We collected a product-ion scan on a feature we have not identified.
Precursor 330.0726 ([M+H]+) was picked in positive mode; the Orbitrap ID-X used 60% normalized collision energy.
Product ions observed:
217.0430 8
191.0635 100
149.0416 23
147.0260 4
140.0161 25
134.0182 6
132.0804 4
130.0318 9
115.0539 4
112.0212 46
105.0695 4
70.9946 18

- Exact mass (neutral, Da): 329.0657
- Assignment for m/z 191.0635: C10H11N2S+
- Which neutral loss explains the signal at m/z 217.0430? C5H7NS
- Formula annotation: C16H15N3OS2
- Molecular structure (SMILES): Cc1nc(CC(=O)Nc2nc(-c3ccccc3)c(C)s2)cs1
- Identify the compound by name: 2-(2-METHYL-1,3-THIAZOL-4-YL)-N-(5-METHYL-4-PHENYL-1,3-THIAZOL-2-YL)ACETAMIDE
